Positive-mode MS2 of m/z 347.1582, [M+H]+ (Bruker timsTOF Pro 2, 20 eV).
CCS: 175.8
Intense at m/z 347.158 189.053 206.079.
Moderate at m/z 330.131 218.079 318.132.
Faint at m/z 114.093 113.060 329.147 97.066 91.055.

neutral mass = 346.1504
formula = C16H21F3N2O3
groups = amide, primary amine, benzene ring, trifluoromethyl
smiles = NCC1(C(=O)NCc2ccccc2OCC(F)(F)F)CCOCC1
